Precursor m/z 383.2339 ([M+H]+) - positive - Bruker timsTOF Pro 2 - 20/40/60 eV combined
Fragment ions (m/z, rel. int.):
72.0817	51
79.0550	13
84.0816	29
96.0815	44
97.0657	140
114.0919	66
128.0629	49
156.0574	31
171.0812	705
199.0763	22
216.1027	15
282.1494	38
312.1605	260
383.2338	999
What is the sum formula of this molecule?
C23H30N2O3
Structure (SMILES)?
COc1ccc2cccc(CC(=O)NCC3(N4CCCC4)CCOCC3)c2c1
